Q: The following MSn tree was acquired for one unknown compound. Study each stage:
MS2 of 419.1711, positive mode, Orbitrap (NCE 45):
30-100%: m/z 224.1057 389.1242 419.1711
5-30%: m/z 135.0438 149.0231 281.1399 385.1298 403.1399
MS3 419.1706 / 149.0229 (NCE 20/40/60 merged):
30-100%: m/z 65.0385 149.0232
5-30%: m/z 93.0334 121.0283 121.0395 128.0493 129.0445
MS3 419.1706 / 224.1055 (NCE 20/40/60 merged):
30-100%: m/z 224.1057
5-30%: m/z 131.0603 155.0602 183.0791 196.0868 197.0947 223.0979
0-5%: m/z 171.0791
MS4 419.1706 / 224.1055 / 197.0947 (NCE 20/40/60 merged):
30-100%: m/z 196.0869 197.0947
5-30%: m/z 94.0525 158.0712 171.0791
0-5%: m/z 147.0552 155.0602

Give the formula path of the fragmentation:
C23H23N4O4+, minus C15H18N4O gives C8H5O3+
C23H23N4O4+, minus C10H11O4 gives C13H12N4+, minus CHN gives C12H11N3+
Adduct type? [M+H]+. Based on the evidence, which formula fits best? C23H22N4O4. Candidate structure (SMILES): COc1cc(C(=O)Nc2ccc(-c3cn4ccc(C)nc4n3)cc2)cc(OC)c1OC.
